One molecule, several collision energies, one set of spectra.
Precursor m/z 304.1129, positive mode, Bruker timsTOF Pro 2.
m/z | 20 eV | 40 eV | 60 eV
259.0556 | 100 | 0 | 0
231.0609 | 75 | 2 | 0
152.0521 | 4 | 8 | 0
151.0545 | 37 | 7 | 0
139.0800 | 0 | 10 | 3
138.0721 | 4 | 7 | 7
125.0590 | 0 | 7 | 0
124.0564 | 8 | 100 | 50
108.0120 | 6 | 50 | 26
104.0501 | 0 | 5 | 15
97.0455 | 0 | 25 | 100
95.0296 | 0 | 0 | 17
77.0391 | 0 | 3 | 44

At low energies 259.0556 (C10H12FN2O3S+) dominates the spectrum; 97.0455 (C6H6F+) does so at high energies.
adduct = [M+H]+
formula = C12H18FN3O3S
smiles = N(C(=O)CN(C)S(=O)(=O)N(C)C)c1cc(C)ccc1F
